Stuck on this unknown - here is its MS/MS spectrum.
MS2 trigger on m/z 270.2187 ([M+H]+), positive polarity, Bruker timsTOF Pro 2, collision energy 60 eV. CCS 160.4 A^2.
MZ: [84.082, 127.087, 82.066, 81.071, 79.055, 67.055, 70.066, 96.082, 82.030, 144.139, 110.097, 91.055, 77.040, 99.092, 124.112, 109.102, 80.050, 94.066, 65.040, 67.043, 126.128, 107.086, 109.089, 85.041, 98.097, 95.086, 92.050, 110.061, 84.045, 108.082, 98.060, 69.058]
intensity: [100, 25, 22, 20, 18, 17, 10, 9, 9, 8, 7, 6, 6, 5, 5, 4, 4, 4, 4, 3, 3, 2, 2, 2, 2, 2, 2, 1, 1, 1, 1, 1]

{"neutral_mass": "269.2103", "precursor_ion": "C14H28N3O2+", "fragments": "127.087 C6H11N2O+; 96.082 C6H10N+; 84.082 C5H10N+; 82.066 C5H8N+; 81.071 C6H9+; 79.055 C6H7+; 70.066 C4H8N+; 67.055 C5H7+", "diagnostic_ions": "70.066 = pyrrolinium (proline/pyrrolidine immonium)", "formula": "C14H27N3O2", "rdbe": "3", "groups": "alcohol, secondary amine, urea, pyrrolidine", "smiles": "N1(C(=O)NCC2CCCN2)CCCC(CCO)CC1"}
